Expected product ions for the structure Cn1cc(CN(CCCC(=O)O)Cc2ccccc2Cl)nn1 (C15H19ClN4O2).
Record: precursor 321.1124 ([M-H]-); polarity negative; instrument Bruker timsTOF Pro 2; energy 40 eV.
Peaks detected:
major (>30%) at m/z 125.0156 [C7H6Cl-], 226.0650 [C11H13ClNO2-].
moderate (5-30%) at m/z 118.0289, 176.0366, 226.0522, 321.1124 [C15H18ClN4O2-].
Collision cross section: 177.3
